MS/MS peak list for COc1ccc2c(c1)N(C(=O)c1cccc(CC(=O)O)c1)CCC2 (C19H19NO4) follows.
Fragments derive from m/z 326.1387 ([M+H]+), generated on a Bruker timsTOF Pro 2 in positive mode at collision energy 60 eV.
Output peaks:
high (>30%): 77.0391 [C6H5+], 79.0548 [C6H7+], 89.0389 [C7H5+], 135.0445 [C8H7O2+], 163.0394 [C9H7O3+]
mid (5-30%): 91.0545 [C7H7+], 107.0497 [C7H7O+], 117.0341 [C8H5O+], 136.0765 [C8H10NO+], 162.0554 [C9H8NO2+]
low (<5%): 121.0650 [C8H9O+]
Ion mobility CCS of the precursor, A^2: 174.2
